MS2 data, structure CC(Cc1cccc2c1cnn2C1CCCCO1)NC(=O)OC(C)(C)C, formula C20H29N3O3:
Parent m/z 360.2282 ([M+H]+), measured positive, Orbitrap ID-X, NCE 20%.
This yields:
> 30 %: 220.108
5–30 %: 85.065; 276.171
≤ 5 %: 159.092
